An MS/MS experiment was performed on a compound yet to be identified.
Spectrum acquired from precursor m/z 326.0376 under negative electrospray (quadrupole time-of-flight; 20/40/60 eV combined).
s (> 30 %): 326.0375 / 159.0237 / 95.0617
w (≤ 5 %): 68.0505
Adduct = [M-H]-
Neutral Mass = 327.0444
Precursor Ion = C13H13ClN3O3S-
Fragments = 95.0617 C5H7N2-
Formula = C13H14ClN3O3S
Rdbe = 8
Groups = sulfonamide, benzene ring, pyrazole, aryl chloride
Smiles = Cc1cnn(C)c1S(=O)(=O)NC1COc2cccc(Cl)c21
Name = N-(4-chloro-2,3-dihydro-1-benzofuran-3-yl)-1,4-dimethyl-1H-pyrazole-5-sulfonamide
